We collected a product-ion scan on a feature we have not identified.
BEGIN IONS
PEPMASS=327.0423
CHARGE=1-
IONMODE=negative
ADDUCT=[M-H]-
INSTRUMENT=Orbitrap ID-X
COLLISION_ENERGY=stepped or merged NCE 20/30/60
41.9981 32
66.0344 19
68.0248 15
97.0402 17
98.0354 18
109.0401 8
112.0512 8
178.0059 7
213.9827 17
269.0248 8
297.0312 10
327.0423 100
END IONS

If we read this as [M-H]-, the neutral should be 327.0423 + 1.0073 = 328.0496 Da.
52 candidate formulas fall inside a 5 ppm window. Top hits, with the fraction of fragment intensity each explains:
C13H14Cl2N4O2 +0.6 ppm, 100%
C12H14ClN4O3P +1.1 ppm, 100%
C11H10ClFN6O3 +2.7 ppm, 100%
Result: C13H14Cl2N4O2 (+0.6 ppm, RDBE 8). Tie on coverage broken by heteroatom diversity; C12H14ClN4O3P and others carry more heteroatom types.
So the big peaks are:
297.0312 C12H11Cl2N4O-, loss of formaldehyde (CH2O)
213.9827 C9H6Cl2NO-, loss of C4H7N3O
112.0512 C4H6N3O-, loss of C9H7Cl2NO
109.0401 C5H5N2O-, loss of C8H8Cl2N2O
98.0354 C3H4N3O-, loss of C10H9Cl2NO
97.0402 C4H5N2O-, loss of C9H8Cl2N2O
68.0248 C2H2N3-, loss of C11H11Cl2NO2
66.0344 C4H4N-, loss of C9H9Cl2N3O2
41.9981 CNO-, loss of C12H13Cl2N3O; cyanate
Rough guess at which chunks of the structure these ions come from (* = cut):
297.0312 *c1cn(CC(=O)NC(C)c2ccc(Cl)cc2Cl)nn1
213.9827 *C(=O)NC(C)c1ccc(Cl)cc1Cl
112.0512 *Cn1cc(CO)nn1
98.0354 *n1cc(CO)nn1
Spectrum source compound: C(=O)(Cn1cc(CO)nn1)NC(C)c1ccc(Cl)cc1Cl, C13H14Cl2N4O2.
